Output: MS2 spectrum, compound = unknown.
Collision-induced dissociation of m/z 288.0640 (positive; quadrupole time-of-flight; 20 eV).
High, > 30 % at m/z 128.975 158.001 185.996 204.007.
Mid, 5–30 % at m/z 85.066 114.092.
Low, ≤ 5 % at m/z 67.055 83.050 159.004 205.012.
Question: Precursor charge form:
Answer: [M+H]+
Question: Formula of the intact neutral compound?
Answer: C12H14ClNO5
Question: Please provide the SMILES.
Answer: O=C(O)CN(C(=O)c1ccc(Cl)o1)C1CCOCC1
